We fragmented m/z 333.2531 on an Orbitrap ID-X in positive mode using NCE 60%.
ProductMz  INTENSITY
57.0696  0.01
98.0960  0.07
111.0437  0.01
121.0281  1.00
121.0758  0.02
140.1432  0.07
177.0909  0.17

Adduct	[M+H]+
Neutral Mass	332.2464
Formula	C20H32N2O2
Fragments	177.0909 C11H13O2+; 140.1432 C9H18N+; 121.0281 C7H5O2+; 98.0960 C6H12N+
Smiles	CCCCOc1ccc(C(=O)NCC2CCN(C(C)C)CC2)cc1
